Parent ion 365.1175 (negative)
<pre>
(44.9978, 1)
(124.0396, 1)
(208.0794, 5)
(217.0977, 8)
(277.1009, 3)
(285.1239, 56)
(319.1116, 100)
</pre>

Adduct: [M+HCOO]-
Candidate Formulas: C14H22F2N2S2 (+0.2 ppm), C16H20N2O3S (-0.5 ppm), C14H22FO5P (+1.3 ppm), C10H23Cl2FN4O2 (+3.4 ppm); 31 CHNOPSFCl formulas within 5 ppm
Formula: C16H20N2O3S
Fragments: 319.1116 C16H19N2O3S-; 285.1239 C16H17N2O3-; 277.1009 C14H17N2O2S-; 217.0977 C12H13N2O2-
Neutral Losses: CH2O2 (formic acid from the adduct) to 319.1116
Groups: amide; imide; thioether; benzene ring
Smiles: Cc1cc(C)c(NC(=O)CN2C(=O)CSC(C)C2=O)c(C)c1
Instrument: Orbitrap ID-X
Collision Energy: NCE 20
